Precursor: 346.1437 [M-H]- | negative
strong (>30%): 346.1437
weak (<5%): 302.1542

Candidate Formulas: C17H30ClNS2 (+0.5 ppm), C12H27F2N3O2S2 (-0.9 ppm), C17H22ClN5O (-0.9 ppm), C20H23F2NS (-2.7 ppm), C22H21NO3 (-3.4 ppm); 30 CHNOPSFCl formulas within 5 ppm
Formula: C22H21NO3
Groups: ketone; benzene ring; pyridine
Smiles: CCCCc1c(O)[nH]c(-c2ccccc2)c(C(=O)c2ccccc2)c1=O
Instrument: Orbitrap ID-X
Collision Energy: 20% (normalized)
